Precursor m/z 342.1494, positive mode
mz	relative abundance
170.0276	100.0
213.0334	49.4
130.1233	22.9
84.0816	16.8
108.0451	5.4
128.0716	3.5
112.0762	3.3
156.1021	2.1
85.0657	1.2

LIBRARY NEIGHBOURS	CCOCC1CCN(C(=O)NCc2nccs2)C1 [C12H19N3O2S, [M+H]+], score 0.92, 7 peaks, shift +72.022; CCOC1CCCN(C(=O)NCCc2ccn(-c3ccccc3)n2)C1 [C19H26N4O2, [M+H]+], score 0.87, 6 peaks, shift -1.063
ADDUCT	[M+H]+
FORMULA	C15H23N3O4S
GROUPS	sulfone; urea; pyridine; pyrrolidine
SMILES	CCOCC1CCN(C(=O)NCc2ncccc2S(C)(=O)=O)C1
INSTRUMENT	Bruker timsTOF Pro 2
COLLISION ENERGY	40 eV
